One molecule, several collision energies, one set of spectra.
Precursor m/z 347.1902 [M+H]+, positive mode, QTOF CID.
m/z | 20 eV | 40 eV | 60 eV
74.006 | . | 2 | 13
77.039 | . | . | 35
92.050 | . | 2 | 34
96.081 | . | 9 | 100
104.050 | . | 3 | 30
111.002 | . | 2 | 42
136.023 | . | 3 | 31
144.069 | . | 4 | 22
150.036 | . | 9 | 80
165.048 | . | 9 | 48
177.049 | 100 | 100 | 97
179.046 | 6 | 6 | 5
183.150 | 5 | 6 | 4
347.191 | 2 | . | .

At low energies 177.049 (C9H9N2S+) dominates the spectrum; 96.081 (C6H10N+) does so at high energies.
FRAGMENTS: 177.049 C9H9N2S+; 165.048 C8H9N2S+; 96.081 C6H10N+; 92.050 C6H6N+; 77.039 C6H5+
FORMULA: C18H26N4OS
SMILES: N1(Cc2c(C3CC3)nc3sccn23)CCCC(NC(=O)CCC)C1
